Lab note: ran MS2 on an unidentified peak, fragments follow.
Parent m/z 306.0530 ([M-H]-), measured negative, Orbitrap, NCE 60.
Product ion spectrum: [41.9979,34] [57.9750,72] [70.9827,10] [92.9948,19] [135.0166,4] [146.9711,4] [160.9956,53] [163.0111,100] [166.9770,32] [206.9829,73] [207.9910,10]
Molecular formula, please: C11H12F3N3O2S. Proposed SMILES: N1(C(=O)CSc2nc(=O)cc(C(F)(F)F)[nH]2)CCCC1.
